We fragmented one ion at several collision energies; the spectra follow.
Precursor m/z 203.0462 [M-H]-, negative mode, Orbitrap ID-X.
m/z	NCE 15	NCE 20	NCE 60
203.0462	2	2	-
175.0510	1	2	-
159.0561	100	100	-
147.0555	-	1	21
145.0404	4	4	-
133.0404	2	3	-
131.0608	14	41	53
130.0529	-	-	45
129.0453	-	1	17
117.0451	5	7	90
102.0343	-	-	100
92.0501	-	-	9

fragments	159.0561 C9H7N2O-, 147.0555 C8H7N2O-, 131.0608 C8H7N2-, 130.0529 C8H6N2-, 129.0453 C8H5N2-, 117.0451 C7H5N2-
formula	C10H8N2O3
smiles	c1nc2ccccc2n(CC(=O)O)c1=O
